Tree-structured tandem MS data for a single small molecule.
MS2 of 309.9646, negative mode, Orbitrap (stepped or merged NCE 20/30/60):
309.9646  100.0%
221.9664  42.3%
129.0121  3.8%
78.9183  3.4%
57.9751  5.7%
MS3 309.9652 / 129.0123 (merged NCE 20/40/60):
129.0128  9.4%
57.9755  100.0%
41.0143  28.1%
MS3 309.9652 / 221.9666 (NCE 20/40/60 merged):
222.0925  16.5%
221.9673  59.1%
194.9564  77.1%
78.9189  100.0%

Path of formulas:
C11H9BrN3OS-, minus C7H4BrN gives C4H5N2OS-
C11H9BrN3OS-, minus C3H4OS gives C8H5BrN3-
ADDUCT	[M-H]-
FORMULA	C11H10BrN3OS
SMILES	CC1SC(NN=Cc2cccc(Br)c2)=NC1=O
